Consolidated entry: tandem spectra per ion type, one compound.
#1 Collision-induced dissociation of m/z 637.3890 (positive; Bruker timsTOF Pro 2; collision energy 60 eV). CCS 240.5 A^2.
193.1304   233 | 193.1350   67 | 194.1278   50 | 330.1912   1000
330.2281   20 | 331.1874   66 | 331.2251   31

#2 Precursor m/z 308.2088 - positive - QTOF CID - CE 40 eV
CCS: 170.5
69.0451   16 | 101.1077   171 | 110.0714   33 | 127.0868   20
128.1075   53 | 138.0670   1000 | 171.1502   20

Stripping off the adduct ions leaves 307.1999 from 637.3890 as [2M+Na]+; 307.2015 from 308.2088 as [M+H]+.
From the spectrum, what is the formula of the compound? C15H25N5O2. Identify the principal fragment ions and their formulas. from the [2M+Na]+ precursor, 330.1912 C15H25N5NaO2+; 194.1278 C10H16N3O+; 193.1304 C9H18N2NaO+. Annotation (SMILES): CCCC(=O)N1CCCN(C(=O)Nc2cc(C)nn2C)CC1.
